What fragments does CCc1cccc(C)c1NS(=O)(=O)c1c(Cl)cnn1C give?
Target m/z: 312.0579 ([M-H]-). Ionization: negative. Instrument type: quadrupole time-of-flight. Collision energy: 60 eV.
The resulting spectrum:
72.9729 / 75; 87.9965 / 100; 115.0059 / 21 [C4H4ClN2-]; 115.9783 / 5
